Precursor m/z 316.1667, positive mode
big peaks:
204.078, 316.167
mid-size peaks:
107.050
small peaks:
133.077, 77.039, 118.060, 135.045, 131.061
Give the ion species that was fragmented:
[M+H]+
Monoisotopic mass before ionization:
315.1583
Possible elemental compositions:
C17H21N3O3 (+3.6 ppm), C12H22ClN7O (+6.3 ppm), C12H27F2N3S2 (-6.4 ppm), C10H18FN9O2 (+8.5 ppm), C10H26FN5OS2 (+10.0 ppm); 33 CHNOPSFCl formulas within 10 ppm
Molecular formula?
C17H21N3O3
Write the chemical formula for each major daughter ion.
204.078 C10H10N3O2+; 107.050 C7H7O+; 77.039 C6H5+
Total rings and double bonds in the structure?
9
Which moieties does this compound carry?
ester, methoxy, benzene ring
Output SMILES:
COC1CCCC(OC(=O)c2ccc(-n3cncn3)c(C)c2)C1
MS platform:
Bruker timsTOF Pro 2
CE:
20/40/60 eV combined
Collision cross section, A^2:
189.8
